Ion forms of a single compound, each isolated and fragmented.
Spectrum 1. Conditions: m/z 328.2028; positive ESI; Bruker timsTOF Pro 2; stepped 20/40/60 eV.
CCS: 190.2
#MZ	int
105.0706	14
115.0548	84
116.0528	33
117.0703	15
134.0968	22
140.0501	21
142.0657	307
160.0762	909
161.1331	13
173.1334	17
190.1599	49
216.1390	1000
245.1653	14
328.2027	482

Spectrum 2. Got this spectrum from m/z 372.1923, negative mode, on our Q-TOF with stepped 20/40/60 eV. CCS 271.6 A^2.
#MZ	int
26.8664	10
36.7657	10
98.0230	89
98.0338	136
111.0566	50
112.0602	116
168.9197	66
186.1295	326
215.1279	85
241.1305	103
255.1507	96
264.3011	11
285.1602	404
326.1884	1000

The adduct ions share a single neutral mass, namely 327.1955 from 328.2028 as [M+H]+; 327.1941 from 372.1923 as [M+HCOO]-.
Anyone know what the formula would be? C19H25N3O2
Identify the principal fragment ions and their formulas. from the [M+HCOO]- precursor, 326.1884 C19H24N3O2-; 285.1602 C17H21N2O2-; 186.1295 C13H16N-; 111.0566 C5H7N2O-
Best-matching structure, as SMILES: Cc1noc(C)c1NC(=O)N1CCc2ccc(C(C)(C)C)cc2C1
